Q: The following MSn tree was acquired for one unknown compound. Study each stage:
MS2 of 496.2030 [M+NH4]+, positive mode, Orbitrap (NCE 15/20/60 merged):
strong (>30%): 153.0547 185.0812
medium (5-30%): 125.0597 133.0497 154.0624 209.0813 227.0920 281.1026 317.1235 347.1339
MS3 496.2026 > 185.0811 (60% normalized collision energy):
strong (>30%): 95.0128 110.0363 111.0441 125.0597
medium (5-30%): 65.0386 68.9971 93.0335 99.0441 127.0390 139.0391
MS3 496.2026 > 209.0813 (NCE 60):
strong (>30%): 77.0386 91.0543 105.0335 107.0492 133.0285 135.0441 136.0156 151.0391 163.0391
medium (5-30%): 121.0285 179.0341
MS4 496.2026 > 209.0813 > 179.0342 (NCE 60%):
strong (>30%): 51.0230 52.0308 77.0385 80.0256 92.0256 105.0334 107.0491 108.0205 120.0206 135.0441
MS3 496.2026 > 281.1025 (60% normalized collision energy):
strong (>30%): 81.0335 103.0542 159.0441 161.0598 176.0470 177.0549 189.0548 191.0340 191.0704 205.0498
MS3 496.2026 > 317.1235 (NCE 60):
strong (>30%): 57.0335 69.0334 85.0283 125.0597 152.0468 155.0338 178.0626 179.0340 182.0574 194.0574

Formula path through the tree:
C20H34NO13+ -(C11H21NO9)-> C9H13O4+
C20H34NO13+ -(C9H21NO9)-> C11H13O4+ -(C2H6)-> C9H7O4+
C20H34NO13+ -(C6H17NO7)-> C14H17O6+
C20H34NO13+ -(C6H13NO5)-> C14H21O8+
Formula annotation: C20H30O13. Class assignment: Organic oxygen compounds > Organooxygen compounds > Carbohydrates and carbohydrate conjugates. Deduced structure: O(C)c1c(OC)cc(OC2OC(COC3OCC(O)C(O)C3O)C(O)C(O)C2O)cc1OC.
